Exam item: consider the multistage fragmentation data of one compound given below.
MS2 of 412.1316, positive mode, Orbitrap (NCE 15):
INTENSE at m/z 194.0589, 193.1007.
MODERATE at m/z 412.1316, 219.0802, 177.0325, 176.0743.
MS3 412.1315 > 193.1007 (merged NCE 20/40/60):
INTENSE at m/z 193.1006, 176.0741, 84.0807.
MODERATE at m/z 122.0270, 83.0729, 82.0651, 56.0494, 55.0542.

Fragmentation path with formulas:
C16H22F4N3O3S+ -(C9H5F4NO)-> C7H17N2O2S+
Which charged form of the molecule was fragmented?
[M+H]+
Molecular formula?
C16H21F4N3O3S
Structure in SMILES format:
CCS(=O)(=O)N1CCC(NC(=O)NCc2ccc(F)cc2C(F)(F)F)CC1
